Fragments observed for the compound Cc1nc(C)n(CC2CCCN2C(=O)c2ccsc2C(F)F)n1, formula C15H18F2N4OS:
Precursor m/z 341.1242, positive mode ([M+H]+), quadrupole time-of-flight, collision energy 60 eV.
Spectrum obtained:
strong (>30%): 132.9920 [C5H3F2S+] 160.9871 [C6H3F2OS+]
medium (5-30%): 112.9859 [C5H2FS+]
weak (<5%): 140.9807 [C6H2FOS+] 174.0186 [C7H6F2NS+] 244.0606 [C11H12F2NOS+]
Ion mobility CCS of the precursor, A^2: 170.9
